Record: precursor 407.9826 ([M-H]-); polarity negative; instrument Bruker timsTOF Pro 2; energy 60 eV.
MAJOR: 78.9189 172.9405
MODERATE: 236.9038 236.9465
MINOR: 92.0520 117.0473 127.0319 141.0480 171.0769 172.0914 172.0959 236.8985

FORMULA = C16H13BrFN3O2S
SMILES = Cc1cc(NS(=O)(=O)c2ccc(Br)c(F)c2)n(-c2ccccc2)n1
